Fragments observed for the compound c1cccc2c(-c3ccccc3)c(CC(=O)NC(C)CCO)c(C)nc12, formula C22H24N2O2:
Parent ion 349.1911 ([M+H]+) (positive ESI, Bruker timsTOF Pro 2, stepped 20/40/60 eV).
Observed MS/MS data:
productMz 115.055 height 22 | productMz 217.090 height 237 ion C16H11N+ | productMz 230.097 height 78 ion C17H12N+ | productMz 231.105 height 121 ion C17H13N+ | productMz 232.113 height 751 ion C17H14N+ |
productMz 260.108 height 179 ion C18H14NO+ | productMz 277.135 height 37 ion C18H17N2O+ | productMz 349.193 height 1000 ion C22H25N2O2+
CCS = 184.1
